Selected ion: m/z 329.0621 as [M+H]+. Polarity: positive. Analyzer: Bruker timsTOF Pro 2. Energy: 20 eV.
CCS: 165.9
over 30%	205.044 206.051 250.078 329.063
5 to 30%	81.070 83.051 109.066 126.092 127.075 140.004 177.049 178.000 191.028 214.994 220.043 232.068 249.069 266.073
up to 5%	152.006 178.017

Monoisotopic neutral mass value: 328.0551. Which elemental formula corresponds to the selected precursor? C13H17N2O4S2+. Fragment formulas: 250.078 C12H14N2O2S+; 249.069 C12H13N2O2S+; 214.994 C7H7N2O2S2+; 206.051 C10H10N2OS+; 205.044 C10H9N2OS+; 191.028 C9H7N2OS+; 83.051 C5H7O+; 81.070 C6H9+. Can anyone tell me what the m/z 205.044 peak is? C10H9N2OS+. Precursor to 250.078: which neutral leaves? CH3O2S. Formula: C13H16N2O4S2. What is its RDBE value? 7. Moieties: thiophene. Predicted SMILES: CS(=O)(=O)c1sccc1-c1noc(CCC2CCOC2)n1. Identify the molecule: 3-(2-methanesulfonylthiophen-3-yl)-5-[2-(oxolan-3-yl)ethyl]-1,2,4-oxadiazole.
